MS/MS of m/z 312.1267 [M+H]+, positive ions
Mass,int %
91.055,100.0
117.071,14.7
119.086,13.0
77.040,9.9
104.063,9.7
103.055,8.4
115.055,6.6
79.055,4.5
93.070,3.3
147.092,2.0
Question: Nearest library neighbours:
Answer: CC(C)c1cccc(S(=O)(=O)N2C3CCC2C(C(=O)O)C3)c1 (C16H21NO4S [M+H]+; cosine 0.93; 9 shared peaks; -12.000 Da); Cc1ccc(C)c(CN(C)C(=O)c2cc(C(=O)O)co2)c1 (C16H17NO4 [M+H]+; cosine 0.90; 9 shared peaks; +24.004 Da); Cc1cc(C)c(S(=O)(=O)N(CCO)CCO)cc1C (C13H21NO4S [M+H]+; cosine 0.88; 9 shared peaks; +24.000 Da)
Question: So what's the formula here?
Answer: C15H21NO4S
Question: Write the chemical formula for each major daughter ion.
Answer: 119.086 C9H11+; 117.071 C9H9+; 104.063 C8H8+; 91.055 C7H7+; 77.040 C6H5+
Question: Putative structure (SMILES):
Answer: CC(C)c1ccc(S(=O)(=O)N2CCCC2CC(=O)O)cc1
Question: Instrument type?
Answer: Bruker timsTOF Pro 2
Question: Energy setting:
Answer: 60 eV
Question: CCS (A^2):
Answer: 169.2
